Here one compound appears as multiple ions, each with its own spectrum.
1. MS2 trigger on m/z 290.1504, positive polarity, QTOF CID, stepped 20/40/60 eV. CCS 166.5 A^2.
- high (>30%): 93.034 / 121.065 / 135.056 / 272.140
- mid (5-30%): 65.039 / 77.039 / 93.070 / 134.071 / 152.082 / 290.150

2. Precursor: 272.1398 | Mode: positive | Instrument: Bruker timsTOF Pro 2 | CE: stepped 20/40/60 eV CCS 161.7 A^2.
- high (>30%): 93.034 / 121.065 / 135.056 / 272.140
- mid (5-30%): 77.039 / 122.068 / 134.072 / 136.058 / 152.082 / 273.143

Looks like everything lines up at 289.1431 from 290.1504 as [M+H]+, 289.1431 from 272.1398 as [M+H-H2O]+ neutral.
Formula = C15H19N3O3
Fragments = from the [M+H-H2O]+ precursor, 135.056 C7H7N2O+; 134.072 C7H8N3+; 121.065 C8H9O+; 93.034 C6H5O+; 77.039 C6H5+
Smiles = O=C(NC1C2CCC(C2)C1C(=O)O)c1cc2n(n1)CCC2
